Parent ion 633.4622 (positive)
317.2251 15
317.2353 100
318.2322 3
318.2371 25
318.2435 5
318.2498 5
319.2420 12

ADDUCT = [2M+H]+
NEUTRAL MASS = 316.2263
FORMULA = C18H28N4O
FRAGMENTS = 317.2353 C18H29N4O+
INSTRUMENT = Bruker timsTOF Pro 2
COLLISION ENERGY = 20 eV
CCS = 266.7
